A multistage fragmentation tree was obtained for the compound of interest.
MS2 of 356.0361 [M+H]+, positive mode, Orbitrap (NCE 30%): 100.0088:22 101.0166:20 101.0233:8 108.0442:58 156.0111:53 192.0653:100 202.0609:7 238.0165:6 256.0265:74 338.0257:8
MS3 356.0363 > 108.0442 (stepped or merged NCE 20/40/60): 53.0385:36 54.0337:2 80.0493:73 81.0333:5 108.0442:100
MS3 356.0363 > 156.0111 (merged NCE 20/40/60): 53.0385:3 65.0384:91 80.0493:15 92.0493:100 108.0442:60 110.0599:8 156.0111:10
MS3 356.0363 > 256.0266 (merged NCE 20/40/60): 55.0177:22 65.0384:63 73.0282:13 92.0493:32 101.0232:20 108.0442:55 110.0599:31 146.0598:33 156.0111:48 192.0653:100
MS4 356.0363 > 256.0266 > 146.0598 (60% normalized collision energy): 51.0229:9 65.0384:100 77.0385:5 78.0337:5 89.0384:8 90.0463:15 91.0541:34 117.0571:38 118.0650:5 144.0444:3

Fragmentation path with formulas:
C13H14N3O5S2+ -(C7H8N2O3S)-> C6H6NO2S+
C13H14N3O5S2+ -(C3H4N2S)-> C10H10NO5S+ -(CH2O4S)-> C9H8NO+
Formula	C13H13N3O5S2
Class	Benzene and substituted derivatives / Benzenesulfonamides
Smiles	O=C(O)CCC(=O)Nc1ccc(S(=O)(=O)Nc2nccs2)cc1
Name	succinylsulfathiazole
